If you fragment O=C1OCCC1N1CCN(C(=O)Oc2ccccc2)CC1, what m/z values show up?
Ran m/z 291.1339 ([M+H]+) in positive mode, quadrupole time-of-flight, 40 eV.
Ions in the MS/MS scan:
above 30% of base peak: [155.0824 197.0931 169.0616]
5-30%: [141.0667 126.0557 112.0640 128.0713 84.0693 100.0770 123.0922 179.0819 151.0874 97.0764 113.0716 77.0398 83.0616 190.0879 70.0300]
below 5%: [169.0981 139.0868]
